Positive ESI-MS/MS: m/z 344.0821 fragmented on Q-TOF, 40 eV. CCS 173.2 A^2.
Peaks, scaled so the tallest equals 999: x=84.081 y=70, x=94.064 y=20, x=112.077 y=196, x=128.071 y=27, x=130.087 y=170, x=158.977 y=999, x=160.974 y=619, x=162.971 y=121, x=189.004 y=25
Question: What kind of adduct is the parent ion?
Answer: [M+H]+
Question: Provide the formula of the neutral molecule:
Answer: C16H19Cl2NO3
Question: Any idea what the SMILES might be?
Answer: c1(Cl)ccc(CC(C)C(=O)N2CCC(C(=O)O)CC2)c(Cl)c1
